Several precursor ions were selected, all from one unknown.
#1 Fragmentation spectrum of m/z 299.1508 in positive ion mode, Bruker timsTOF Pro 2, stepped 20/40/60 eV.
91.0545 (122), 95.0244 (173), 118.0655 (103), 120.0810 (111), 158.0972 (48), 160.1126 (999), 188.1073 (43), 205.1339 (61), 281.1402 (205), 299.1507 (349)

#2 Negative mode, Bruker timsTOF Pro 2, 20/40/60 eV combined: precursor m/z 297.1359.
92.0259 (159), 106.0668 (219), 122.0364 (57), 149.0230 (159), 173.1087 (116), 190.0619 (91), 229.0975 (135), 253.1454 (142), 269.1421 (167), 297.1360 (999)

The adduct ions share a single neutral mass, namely 298.1435 from 299.1508 as [M+H]+; 298.1432 from 297.1359 as [M-H]-.
Formula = C16H18N4O2
Fragments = from the [M-H]- precursor, 269.1421 C15H17N4O-, 253.1454 C15H17N4-, 149.0230 C6H3N3O2-, 106.0668 C7H8N-, 92.0259 C4H2N3-
Smiles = Cc1ccc(N2CCCC(NC(=O)c3cc[nH]n3)C2=O)cc1
Name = N-[1-(4-methylphenyl)-2-oxopiperidin-3-yl]-1H-pyrazole-3-carboxamide
